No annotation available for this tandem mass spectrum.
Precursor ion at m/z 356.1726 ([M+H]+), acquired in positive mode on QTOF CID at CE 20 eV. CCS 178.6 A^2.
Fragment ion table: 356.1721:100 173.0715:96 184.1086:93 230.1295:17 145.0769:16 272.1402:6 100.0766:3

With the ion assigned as [M+H]+, the free molecule has mass 356.1726 - 1.0073 = 355.1653.
Candidates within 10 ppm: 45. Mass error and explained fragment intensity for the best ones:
C15H22FN5O4 -0.7 ppm, 100%
C16H26N3O4P -2.2 ppm, 100%
C18H21N5O3 +2.5 ppm, 100%
C13H22ClN9O +4.9 ppm, 100%
Tied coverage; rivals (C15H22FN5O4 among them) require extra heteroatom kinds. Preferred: C18H21N5O3, +2.5 ppm, RDBE 11.
The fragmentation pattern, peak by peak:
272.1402 C15H18N3O2+, loss of C3H4N2O
230.1295 C13H16N3O+, loss of C5H6N2O2
184.1086 C8H14N3O2+, loss of C10H8N2O
173.0715 C10H9N2O+, loss of C8H13N3O2
145.0769 C9H9N2+, loss of C9H13N3O3
100.0766 C5H10NO+, loss of C13H12N4O2; methylene-morpholinium
Matched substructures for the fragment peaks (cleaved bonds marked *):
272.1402 *C1CN(C(=O)Cc2nn(C)c3ccccc23)CC(C)O1
230.1295 *C(C)CN(*)C(=O)Cc1nn(C)c2ccccc12
184.1086 *N1CC(C)OC(c2nnc(C)o2)C1
173.0715 *C(=O)Cc1nn(C)c2ccccc12
Formula C18H21N5O3 - structure Cc1nnc(C2CN(C(=O)Cc3nn(C)c4ccccc34)CC(C)O2)o1.
